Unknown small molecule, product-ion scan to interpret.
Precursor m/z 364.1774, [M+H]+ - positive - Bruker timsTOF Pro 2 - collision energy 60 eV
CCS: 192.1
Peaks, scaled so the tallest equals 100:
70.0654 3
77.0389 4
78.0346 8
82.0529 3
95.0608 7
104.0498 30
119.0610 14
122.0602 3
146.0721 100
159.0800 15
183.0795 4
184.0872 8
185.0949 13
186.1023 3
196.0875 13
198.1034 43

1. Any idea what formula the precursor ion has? C20H22N5O2+
2. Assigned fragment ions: 198.1034 C12H12N3+, 196.0875 C12H10N3+, 184.0872 C11H10N3+, 146.0721 C8H8N3+, 119.0610 C7H7N2+, 104.0498 C7H6N+, 95.0608 C5H7N2+, 78.0346 C5H4N+
3. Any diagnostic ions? 77.0389 = phenyl, 70.0654 = pyrrolinium (proline/pyrrolidine immonium)
4. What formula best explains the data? C20H21N5O2
5. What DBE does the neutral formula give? 13
6. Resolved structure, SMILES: COc1ccc(NC(=O)N2CCCC2c2nc(-c3ccccc3)n[nH]2)cc1
7. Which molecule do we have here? N-(4-methoxyphenyl)-2-(3-phenyl-1H-1,2,4-triazol-5-yl)pyrrolidine-1-carboxamide
